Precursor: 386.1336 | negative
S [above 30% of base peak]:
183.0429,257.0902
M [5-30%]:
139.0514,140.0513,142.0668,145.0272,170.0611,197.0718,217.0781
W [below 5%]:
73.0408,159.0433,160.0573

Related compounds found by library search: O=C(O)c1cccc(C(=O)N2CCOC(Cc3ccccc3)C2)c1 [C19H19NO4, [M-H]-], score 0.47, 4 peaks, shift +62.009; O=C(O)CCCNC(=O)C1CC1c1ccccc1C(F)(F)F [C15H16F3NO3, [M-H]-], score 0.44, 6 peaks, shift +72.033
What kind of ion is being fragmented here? [M+HCOO]-
Possible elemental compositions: C11H24FN5O2S2 (-0.4 ppm), C16H18F3N3O2 (+0.8 ppm), C14H15N9O2 (+1.5 ppm), C9H15F4N9O (+5.4 ppm), C10H21ClFN7O3 (-7.2 ppm); 57 CHNOPSFCl formulas within 10 ppm
Suggest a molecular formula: C16H18F3N3O2
Interpreted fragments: 257.0902 C12H12F3N2O-; 217.0781 C12H10FN2O-; 183.0429 C10H6F3-; 145.0272 C7H4F3-; 139.0514 C6H7N2O2-
Which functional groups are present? amide, urea, benzene ring, trifluoromethyl
Any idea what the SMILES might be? O=C(CNC(=O)NC1CC1)NC1CC1c1ccccc1C(F)(F)F
Chemical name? 2-[(cyclopropylcarbamoyl)amino]-N-{2-[2-(trifluoromethyl)phenyl]cyclopropyl}acetamide
Which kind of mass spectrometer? Bruker timsTOF Pro 2
Energy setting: 40 eV
Collision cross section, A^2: 190.0
